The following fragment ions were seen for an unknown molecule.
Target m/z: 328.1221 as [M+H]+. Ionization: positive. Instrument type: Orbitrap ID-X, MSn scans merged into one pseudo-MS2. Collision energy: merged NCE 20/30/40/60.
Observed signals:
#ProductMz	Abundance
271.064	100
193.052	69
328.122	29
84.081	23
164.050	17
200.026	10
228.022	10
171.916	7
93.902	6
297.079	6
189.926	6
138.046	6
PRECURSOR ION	C18H19ClN3O+
FRAGMENTS	297.079 C17H14ClN2O+, 271.064 C15H12ClN2O+, 228.022 C13H7ClNO+, 200.026 C12H7ClN+, 193.052 C10H10ClN2+, 164.050 C12H6N+, 138.046 C11H6+, 84.081 C5H10N+
FORMULA	C18H18ClN3O
RDBE	11
CLASS	Benzoxazepines / Dibenzoxazepines
GROUPS	tertiary amine, benzene ring, piperazine, aryl chloride
SMILES	CN1CCN(C2=Nc3ccccc3Oc3ccc(Cl)cc32)CC1
NAME	loxapine
